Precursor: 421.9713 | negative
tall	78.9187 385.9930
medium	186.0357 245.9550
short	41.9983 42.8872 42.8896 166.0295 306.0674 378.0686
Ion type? [M+Cl]-
Which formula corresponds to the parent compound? C17H11BrFN3O2
Top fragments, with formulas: 385.9930 C17H10BrFN3O2-; 245.9550 C11H5BrNO-; 78.9187 Br-
Which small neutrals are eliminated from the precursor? ClH (hydrogen chloride) to 385.9930
What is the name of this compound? ERK5-IN-2
Give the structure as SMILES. O=C(Nc1cccnc1)c1cc(C(=O)c2c(F)cccc2Br)c[nH]1
Instrument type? Orbitrap ID-X
CE: merged NCE 15/20/60
